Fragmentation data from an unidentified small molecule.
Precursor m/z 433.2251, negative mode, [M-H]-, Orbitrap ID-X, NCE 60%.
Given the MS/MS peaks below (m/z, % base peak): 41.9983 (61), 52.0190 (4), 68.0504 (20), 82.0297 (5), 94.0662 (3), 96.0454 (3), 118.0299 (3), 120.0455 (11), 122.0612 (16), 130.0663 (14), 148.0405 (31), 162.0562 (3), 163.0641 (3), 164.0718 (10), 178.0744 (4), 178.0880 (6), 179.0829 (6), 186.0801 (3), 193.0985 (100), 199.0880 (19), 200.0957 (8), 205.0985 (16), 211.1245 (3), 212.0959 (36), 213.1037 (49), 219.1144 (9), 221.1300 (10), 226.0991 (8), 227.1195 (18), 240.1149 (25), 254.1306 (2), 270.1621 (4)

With [M-H]- as the ion type, we get M = 433.2251 + 1.0073 = 434.2324.
Candidates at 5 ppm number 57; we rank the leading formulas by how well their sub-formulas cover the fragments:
C22H31FN4O4 -1.3 ppm, 99%
C25H30N4O3 +1.3 ppm, 99%
C16H32FN8O3P +1.1 ppm, 96%
C23H35N2O4P -2.5 ppm, 92%
C24H35ClN2O3 -2.9 ppm, 92%
Tie-break: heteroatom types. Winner C25H30N4O3 (+1.3 ppm, RDBE 13); runner-up C22H31FN4O4 needs more element kinds.
Fragment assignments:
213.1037 C13H13N2O-, loss of C12H16N2O2
212.0959 C13H12N2O-, loss of C12H17N2O2
193.0985 C10H13N2O2-, loss of C15H16N2O
148.0405 C8H6NO2-, loss of C17H23N3O
41.9983 CNO-, loss of C24H29N3O2; cyanate
Substructures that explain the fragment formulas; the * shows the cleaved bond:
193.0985 *N(*)CC(=O)NCc1cccc(OC)c1
148.0405 *Oc1cccc(CNC(*)=O)c1
Formula C25H30N4O3 - structure Cc1ccc(C2=NC3(CCN(CC(=O)NCc4cccc(OC)c4)CC3)NC2=O)cc1C.
What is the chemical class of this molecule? Organic acids and derivatives / Carboxylic acids and derivatives
